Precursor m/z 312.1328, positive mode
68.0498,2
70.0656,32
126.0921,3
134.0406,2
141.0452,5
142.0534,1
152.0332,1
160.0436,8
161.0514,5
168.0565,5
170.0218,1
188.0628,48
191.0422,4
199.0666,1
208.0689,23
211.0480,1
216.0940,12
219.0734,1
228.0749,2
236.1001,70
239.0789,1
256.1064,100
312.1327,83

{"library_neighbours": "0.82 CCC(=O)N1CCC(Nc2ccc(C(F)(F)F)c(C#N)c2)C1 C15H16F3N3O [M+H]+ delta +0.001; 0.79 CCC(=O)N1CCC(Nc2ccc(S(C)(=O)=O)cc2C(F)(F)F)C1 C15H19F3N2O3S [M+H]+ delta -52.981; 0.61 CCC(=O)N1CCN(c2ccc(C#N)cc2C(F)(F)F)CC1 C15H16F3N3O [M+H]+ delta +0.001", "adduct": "[M+H]+", "neutral_mass": "311.1245", "candidate_formulas": "C7H18ClF4N7 (+2.2 ppm), C15H16F3N3O (+3.1 ppm), C8H19FN7O3P (-5.1 ppm); 36 CHNOPSFCl formulas within 10 ppm", "formula": "C15H16F3N3O", "smiles": "CCC(=O)N1CCC(Nc2cc(C#N)ccc2C(F)(F)F)C1", "instrument": "Bruker timsTOF Pro 2", "collision_energy": "20/40/60 eV combined", "ccs": "172.0"}
